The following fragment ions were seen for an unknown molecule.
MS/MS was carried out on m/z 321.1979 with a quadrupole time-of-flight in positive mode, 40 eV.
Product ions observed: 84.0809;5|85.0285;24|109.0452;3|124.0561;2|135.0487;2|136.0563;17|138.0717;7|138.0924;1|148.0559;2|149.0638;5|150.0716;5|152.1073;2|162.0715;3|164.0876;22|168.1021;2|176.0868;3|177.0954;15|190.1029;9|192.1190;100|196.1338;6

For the [M+H]+ case the neutral comes to 321.1979 - 1.0073 = 320.1906 Da.
With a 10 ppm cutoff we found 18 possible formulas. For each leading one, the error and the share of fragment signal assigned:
C18H25FN2O2 +1.9 ppm, 100%
C11H22F2N8O +6.7 ppm, 67%
C13H28N4O3S +7.5 ppm, 99%
Fragment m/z 109.0452 (C7H6F+) is derivable from C18H25FN2O2 only; C13H28N4O3S lacks the atoms for it.
Record: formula C18H25FN2O2; mass accuracy +1.9 ppm; RDBE 7; chosen by fragment support.
The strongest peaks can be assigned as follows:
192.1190 C12H15FN+, loss of C6H11NO2
190.1029 C12H13FN+, loss of C6H13NO2
177.0954 C11H12FN+, loss of C7H14NO2
164.0876 C10H11FN+, loss of C8H15NO2
138.0717 C8H9FN+, loss of C10H17NO2
136.0563 C8H7FN+, loss of C10H19NO2
85.0285 C4H5O2+, loss of C14H21FN2
The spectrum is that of 2-ethoxy-N-[1-(4-fluoro-2-methylphenyl)piperidin-3-yl]cyclopropane-1-carboxamide, C18H25FN2O2, SMILES CCOC1CC1C(=O)NC1CCCN(c2ccc(F)cc2C)C1.
